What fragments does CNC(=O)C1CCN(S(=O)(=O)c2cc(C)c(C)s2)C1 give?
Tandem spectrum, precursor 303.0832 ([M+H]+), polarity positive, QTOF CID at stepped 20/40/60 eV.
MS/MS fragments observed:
191.050:999 [C6H11N2O3S+]  192.085:351  111.093:167 [C6H11N2+]  239.122:146  174.989:143 [C6H7O2S2+]  127.022:128  303.084:112 [C12H19N2O3S2+]  272.041:108 [C11H14NO3S2+]  177.061:87  99.027:78 [C5H7S+]  111.027:73 [C6H7S+]  98.061:66 [C5H8NO+]
CCS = 166.3
